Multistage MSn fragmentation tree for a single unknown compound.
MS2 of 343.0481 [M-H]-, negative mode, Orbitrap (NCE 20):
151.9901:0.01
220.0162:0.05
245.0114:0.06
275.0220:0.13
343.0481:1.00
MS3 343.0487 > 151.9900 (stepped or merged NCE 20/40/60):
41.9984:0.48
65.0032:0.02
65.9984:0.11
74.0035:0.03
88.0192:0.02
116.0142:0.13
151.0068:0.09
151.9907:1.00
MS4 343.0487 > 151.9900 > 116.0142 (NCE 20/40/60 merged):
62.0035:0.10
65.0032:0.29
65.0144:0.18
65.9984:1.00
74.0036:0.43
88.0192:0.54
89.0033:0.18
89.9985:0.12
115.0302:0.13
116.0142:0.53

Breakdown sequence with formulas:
C17H12ClN2O4- -(C10H9NO3)-> C7H3ClNO- -(ClH)-> C7H2NO-
{"formula": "C17H13ClN2O4", "smiles": "O=C(Nc1ccc(Cl)cc1C(=O)NCc1ccco1)c1ccco1"}
